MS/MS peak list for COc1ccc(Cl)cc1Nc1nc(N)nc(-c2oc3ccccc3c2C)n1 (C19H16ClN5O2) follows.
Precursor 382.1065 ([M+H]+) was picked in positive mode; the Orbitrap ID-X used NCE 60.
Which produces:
[
m/z 158.0596: 100
m/z 168.0082: 40
m/z 175.0862: 37
m/z 154.0049: 32 "C7H5ClNO+"
m/z 350.0789: 31 "C18H13ClN5O+"
m/z 200.0814: 26
m/z 193.0030: 23
m/z 183.0316: 21
m/z 199.0742: 19
m/z 308.0592: 16
m/z 208.0265: 13
]
